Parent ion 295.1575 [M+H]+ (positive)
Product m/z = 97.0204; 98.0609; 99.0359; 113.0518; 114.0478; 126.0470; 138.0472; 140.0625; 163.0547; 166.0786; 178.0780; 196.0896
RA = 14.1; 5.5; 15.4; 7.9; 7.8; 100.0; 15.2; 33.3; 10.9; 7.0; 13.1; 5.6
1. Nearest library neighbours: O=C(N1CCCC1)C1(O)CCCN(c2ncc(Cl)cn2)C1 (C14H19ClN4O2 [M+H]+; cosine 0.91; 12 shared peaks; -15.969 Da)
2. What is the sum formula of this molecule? C14H19FN4O2
3. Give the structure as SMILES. O=C(N1CCCC1)C1(O)CCCN(c2ncc(F)cn2)C1
4. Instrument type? Bruker timsTOF Pro 2
5. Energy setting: 60 eV
6. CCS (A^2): 162.9
